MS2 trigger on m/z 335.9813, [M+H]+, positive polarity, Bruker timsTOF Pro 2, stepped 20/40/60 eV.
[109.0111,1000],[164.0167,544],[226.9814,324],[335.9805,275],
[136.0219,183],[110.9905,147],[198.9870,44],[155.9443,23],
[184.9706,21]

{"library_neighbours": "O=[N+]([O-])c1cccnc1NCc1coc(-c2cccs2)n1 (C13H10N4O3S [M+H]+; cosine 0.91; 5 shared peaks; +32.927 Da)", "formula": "C13H10BrN3OS", "precursor_ion": "C13H11BrN3OS+", "groups": "pyridine; thiophene; aryl bromide", "name": "3-bromo-N-{[2-(thiophen-2-yl)-1,3-oxazol-4-yl]methyl}pyridin-2-amine", "smiles": "Brc1cccnc1NCc1coc(-c2cccs2)n1"}
